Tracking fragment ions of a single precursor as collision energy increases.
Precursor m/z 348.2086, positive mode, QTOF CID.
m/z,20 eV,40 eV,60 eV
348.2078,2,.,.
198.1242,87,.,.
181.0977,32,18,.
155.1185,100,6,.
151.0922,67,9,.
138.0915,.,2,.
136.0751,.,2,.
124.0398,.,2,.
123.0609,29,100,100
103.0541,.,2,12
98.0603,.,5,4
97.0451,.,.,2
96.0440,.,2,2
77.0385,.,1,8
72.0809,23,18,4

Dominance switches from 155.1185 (C8H15N2O+) to 123.0609 (C8H8F+) across the collision energy range.
Adduct	[M+H]+
Fragments	198.1242 C9H16N3O2+; 181.0977 C9H13N2O2+; 155.1185 C8H15N2O+; 151.0922 C10H12F+; 123.0609 C8H8F+; 103.0541 C8H7+; 72.0809 C4H10N+
Formula	C19H26FN3O2
Smiles	CCC(NC(=O)NCC1CC(=O)N(C2CC2)C1)c1ccc(C)c(F)c1
